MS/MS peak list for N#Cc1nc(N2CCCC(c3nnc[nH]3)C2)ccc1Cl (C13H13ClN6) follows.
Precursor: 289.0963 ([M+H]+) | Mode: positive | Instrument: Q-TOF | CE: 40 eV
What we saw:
92.050 18
96.057 18 C4H6N3+
108.057 23
109.077 14 C6H9N2+
121.064 22 C6H7N3+
122.071 14 C6H8N3+
124.087 16 C6H10N3+
136.087 100 C7H10N3+
166.017 74 C7H5ClN3+
180.033 26 C8H7ClN3+
206.049 24 C10H9ClN3+
220.064 17 C11H11ClN3+
CCS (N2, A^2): 163.1
